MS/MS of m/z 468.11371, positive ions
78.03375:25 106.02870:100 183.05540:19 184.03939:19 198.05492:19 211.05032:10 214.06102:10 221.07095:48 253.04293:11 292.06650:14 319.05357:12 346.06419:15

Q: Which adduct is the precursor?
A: [M+H]+
Q: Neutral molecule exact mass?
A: 467.1052
Q: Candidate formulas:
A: C11H18ClF4N9O5 (+1.9 ppm), C25H17N5O3S (+2.6 ppm), C12H24F2N5O8PS (+2.8 ppm), C14H23Cl2F4N7S (+3.3 ppm), C14H26ClNO14 (+4.8 ppm); 175 CHNOPSFCl formulas within 5 ppm
Q: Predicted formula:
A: C25H17N5O3S
Q: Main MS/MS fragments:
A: 221.07095 C14H9N2O+, 106.02870 C6H4NO+, 78.03375 C5H4N+
Q: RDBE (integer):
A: 20
Q: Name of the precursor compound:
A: N'-({5-[(4-oxo-3-phenyl-3,4-dihydro-2-quinazolinyl)sulfanyl]-2-furyl}methylene)isonicotinohydrazide
Q: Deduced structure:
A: c1(Sc2nc3ccccc3c(=O)n2-c2ccccc2)ccc(C=NNC(=O)c2ccncc2)o1
Q: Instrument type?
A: Orbitrap ID-X
Q: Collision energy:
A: NCE 45
